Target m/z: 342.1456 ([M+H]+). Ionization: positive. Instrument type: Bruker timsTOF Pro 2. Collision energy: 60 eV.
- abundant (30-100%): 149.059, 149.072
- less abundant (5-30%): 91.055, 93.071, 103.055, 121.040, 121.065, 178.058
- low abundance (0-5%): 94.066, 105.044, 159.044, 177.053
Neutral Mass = 341.1376
Fragments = 149.072 C8H9N2O+; 149.059 C9H9O2+; 121.065 C8H9O+; 121.040 C6H5N2O+; 93.071 C7H9+
Formula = C18H19N3O4
Rdbe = 11
Smiles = O=C(NC(C(=O)O)c1ccc2c(c1)CCO2)c1cnn2c1CCCC2
